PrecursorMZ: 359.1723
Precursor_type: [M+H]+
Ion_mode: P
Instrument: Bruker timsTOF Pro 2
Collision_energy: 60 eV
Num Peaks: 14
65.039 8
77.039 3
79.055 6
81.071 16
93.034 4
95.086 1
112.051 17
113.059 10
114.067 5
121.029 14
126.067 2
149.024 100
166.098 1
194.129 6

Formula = C18H22N4O4
Smiles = Cn1c(CC2CCCCC2NC(=O)c2cccc3c2OCO3)n[nH]c1=O
